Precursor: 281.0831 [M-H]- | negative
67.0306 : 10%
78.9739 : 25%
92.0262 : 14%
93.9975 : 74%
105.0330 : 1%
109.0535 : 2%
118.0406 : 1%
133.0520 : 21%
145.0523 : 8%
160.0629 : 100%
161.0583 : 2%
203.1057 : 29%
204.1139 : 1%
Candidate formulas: C10H11F5N4 (0.0 ppm), C14H15FO5 (+0.1 ppm), C10H14N6O2S (+1.7 ppm), C15H11FN4O (-4.7 ppm), C9H16ClF5N2 (-6.5 ppm); 36 CHNOPSFCl formulas within 10 ppm. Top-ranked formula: C10H14N6O2S. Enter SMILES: CS(=O)(=O)NCCNc1cncc(-n2cccn2)n1. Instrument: Bruker timsTOF Pro 2. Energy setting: 40 eV. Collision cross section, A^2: 165.0.
